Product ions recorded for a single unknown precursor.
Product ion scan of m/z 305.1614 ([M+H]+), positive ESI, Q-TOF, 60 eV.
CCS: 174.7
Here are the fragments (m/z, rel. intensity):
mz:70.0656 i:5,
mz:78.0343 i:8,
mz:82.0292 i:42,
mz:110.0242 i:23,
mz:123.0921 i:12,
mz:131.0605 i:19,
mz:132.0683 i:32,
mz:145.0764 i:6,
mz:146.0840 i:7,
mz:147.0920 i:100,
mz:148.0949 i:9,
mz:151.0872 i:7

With [M+H]+ as the ion type, we get M = 305.1614 - 1.0073 = 304.1541.
Against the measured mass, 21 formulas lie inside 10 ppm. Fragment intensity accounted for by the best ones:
C15H20N4O3 +1.9 ppm, 97%
C9H21N8O2P +5.3 ppm, 91%
C13H19F3N4O +10.0 ppm, 79%
C10H18F2N8O -10.0 ppm, 82%
Looks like C15H20N4O3 is the answer: fragments fit, +1.9 ppm, RDBE 8.
Breaking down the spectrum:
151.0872 C8H11N2O+, loss of C7H10N2O2
147.0920 C9H11N2+, loss of C6H10N2O3
146.0840 C9H10N2+, loss of C6H11N2O3
132.0683 C8H8N2+, loss of C7H13N2O3
131.0605 C8H7N2+, loss of C7H14N2O3
123.0921 C7H11N2+, loss of C8H10N2O3
110.0242 C5H4NO2+, loss of C10H17N3O
82.0292 C4H4NO+, loss of C11H17N3O2
78.0343 C5H4N+, loss of C10H17N3O3
Final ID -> Cc1nc(C2CC(OC)CN2C(=O)c2ocnc2C)[nH]c1C | C15H20N4O3
